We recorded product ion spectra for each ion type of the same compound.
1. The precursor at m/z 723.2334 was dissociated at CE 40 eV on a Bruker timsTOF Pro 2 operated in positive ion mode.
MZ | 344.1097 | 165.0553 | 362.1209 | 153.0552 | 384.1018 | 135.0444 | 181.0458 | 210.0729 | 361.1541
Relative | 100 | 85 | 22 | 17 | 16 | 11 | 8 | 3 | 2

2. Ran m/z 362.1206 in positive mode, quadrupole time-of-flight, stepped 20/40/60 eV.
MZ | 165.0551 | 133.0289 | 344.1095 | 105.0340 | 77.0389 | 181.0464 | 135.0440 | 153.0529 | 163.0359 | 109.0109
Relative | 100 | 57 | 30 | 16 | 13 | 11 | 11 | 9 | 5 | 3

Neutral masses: 361.1131 from 723.2334 as [2M+H]+, 361.1133 from 362.1206 as [M+H]+.
Which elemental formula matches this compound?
C19H17F2NO4
Annotate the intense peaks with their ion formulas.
from the [2M+H]+ precursor, 344.1097 C19H16F2NO3+; 210.0729 C11H10F2NO+; 181.0458 C10H7F2O+; 135.0444 C8H7O2+
Any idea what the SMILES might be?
COc1ccc(CNC(=O)C2CC2c2ccc(F)c(F)c2)cc1C(=O)O
